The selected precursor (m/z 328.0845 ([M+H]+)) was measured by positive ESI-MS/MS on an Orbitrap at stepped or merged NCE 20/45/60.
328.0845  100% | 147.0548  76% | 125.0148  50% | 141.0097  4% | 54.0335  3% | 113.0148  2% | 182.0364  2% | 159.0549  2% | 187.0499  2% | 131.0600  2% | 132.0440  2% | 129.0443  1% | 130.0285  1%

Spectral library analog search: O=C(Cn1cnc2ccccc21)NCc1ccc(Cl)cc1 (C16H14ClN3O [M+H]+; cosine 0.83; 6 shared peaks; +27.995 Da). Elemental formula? C17H14ClN3O2. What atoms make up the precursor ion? C17H15ClN3O2+. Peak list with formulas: 147.0548 C8H7N2O+; 125.0148 C7H6Cl+; 54.0335 C3H4N+. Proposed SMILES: O=C(Cn1cnc2ccccc2c1=O)NCc1ccc(Cl)cc1.
